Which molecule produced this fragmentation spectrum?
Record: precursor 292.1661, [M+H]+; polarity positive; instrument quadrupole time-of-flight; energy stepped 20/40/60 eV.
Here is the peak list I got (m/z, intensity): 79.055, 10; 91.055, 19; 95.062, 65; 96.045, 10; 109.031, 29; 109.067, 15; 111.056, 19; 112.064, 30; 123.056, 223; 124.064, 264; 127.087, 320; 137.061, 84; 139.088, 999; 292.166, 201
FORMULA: C15H21N3O3
SMILES: COc1c(CNC(=O)c2occc2C(C)C)c(C)nn1C
NAME: N-[(5-methoxy-1,3-dimethyl-1H-pyrazol-4-yl)methyl]-3-(propan-2-yl)furan-2-carboxamide
